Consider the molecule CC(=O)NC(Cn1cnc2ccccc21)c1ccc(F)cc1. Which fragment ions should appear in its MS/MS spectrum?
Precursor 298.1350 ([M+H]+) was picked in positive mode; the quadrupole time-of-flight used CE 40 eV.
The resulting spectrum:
x <- c(91.055, 101.039, 118.066, 119.061, 121.046, 138.072)
relInt <- c(7, 5, 26, 19, 12, 100)
assignment <- c(NA, NA, NA, NA, "C8H6F+", "C8H9FN+")
